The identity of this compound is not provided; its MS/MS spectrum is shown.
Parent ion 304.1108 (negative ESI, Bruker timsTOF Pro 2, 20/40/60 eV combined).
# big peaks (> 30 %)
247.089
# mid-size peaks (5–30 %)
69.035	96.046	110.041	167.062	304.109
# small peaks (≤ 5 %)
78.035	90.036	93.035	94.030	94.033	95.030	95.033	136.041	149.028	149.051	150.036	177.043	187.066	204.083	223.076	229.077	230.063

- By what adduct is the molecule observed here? [M-H]-
- Determine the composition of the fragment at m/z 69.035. C4H5O-
- For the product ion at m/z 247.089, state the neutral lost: C2H3NO
- Formula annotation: C15H16FN3O3
- Rings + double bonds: 9
- functional_groups: amide; imide; aniline nitrogen; urea; benzene ring; furan; aryl fluoride
- In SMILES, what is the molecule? CNC(=O)NC(=O)CN(Cc1ccco1)c1cccc(F)c1
